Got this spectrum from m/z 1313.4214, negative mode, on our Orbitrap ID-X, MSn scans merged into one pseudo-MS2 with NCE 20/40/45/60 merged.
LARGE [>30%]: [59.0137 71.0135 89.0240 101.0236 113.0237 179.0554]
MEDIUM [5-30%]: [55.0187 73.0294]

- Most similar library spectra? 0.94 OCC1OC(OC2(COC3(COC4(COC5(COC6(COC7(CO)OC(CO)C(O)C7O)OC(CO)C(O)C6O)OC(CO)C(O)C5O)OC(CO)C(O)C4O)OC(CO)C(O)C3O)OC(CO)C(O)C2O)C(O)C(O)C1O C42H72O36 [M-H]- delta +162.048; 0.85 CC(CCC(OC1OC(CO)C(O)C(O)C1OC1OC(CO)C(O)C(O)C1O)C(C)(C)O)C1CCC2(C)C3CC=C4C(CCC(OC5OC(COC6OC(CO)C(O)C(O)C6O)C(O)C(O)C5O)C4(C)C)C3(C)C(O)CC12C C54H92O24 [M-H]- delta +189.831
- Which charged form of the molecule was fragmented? [M-H]-
- Chemical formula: C48H82O41
- Telltale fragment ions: 113.0237 = hexuronic-acid or hexose ring fragment, 59.0137 = acetate or sugar cross-ring ion
- Assign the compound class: Organic oxygen compounds / Organooxygen compounds
- SMILES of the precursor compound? OCC1OC(OC2(COC3(COC4(COC5(COC6(COC7(COC8(CO)OC(CO)C(O)C8O)OC(CO)C(O)C7O)OC(CO)C(O)C6O)OC(CO)C(O)C5O)OC(CO)C(O)C4O)OC(CO)C(O)C3O)OC(CO)C(O)C2O)C(O)C(O)C1O
- Proposed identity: Fructo-oligosaccharide DP8/GF7
